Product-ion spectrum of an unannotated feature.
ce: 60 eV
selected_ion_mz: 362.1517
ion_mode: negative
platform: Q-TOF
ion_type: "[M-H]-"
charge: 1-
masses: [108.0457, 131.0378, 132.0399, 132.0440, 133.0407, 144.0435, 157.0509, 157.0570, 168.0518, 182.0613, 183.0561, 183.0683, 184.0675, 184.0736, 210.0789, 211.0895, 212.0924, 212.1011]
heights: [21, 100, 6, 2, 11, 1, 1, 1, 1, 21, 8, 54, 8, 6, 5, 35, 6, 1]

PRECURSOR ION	C21H20N3O3-
FRAGMENTS	211.0895 C13H11N2O-; 210.0789 C13H10N2O-; 183.0683 C12H9NO-; 183.0561 C11H7N2O-; 182.0613 C12H8NO-; 133.0407 C7H5N2O-; 131.0378 C8H5NO-; 108.0457 C6H6NO-
FORMULA	C21H21N3O3
RDBE	13
SMILES	COc1ccc2[nH]cc(C3=CCN(C(=O)c4ccc(C)[nH]c4=O)CC3)c2c1
